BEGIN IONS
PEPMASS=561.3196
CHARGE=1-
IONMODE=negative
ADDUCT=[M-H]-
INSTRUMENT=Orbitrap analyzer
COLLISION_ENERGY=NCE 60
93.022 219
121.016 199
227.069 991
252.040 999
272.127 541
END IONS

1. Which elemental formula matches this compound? C31H42N6O4
2. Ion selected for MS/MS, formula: C31H41N6O4-
3. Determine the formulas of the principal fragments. 252.040 C13H6N3O3-
4. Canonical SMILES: CC1(C)CC(Oc2ccc(C(=O)Nc3ccc(NC(=O)Nc4cc(C(C)(C)C)on4)cc3)nc2)CC(C)(C)N1CC
